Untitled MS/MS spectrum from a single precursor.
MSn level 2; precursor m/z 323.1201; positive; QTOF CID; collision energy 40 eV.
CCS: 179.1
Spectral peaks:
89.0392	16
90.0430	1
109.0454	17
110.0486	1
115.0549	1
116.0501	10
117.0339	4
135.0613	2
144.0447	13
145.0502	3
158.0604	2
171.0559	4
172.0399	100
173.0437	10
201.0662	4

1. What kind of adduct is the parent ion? [M+H]+
2. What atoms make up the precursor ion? C19H16FN2O2+
3. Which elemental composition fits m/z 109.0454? C7H6F+
4. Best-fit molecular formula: C19H15FN2O2
5. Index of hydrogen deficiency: 13
6. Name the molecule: 5-{4-[3-(2-fluorophenyl)azetidine-1-carbonyl]phenyl}-1,3-oxazole
7. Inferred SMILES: O=C(c1ccc(-c2cnco2)cc1)N1CC(c2ccccc2F)C1
